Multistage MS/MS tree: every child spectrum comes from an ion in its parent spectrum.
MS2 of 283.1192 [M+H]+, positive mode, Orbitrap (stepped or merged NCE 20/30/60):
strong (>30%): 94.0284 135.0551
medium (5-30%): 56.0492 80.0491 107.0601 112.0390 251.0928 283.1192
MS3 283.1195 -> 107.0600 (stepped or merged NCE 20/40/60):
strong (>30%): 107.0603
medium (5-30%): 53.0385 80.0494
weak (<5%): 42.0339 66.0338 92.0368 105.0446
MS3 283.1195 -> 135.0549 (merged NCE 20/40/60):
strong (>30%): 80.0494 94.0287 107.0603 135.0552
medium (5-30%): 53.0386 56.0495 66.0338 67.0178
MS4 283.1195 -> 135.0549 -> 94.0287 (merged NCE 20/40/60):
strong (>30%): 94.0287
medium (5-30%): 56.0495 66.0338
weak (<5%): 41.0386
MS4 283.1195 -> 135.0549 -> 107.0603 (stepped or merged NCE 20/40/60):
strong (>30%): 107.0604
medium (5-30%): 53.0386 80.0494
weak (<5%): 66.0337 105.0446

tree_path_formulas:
C15H15N4O2+ -(C9H8N2O2)-> C6H7N2+
C15H15N4O2+ -(C8H8N2O)-> C7H7N2O+ -(C2H3N)-> C5H4NO+
C15H15N4O2+ -(C8H8N2O)-> C7H7N2O+ -(CO)-> C6H7N2+
{"formula": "C15H14N4O2", "smiles": "COc1ccccc1-c1noc(-c2cnc(C)nc2C)n1"}
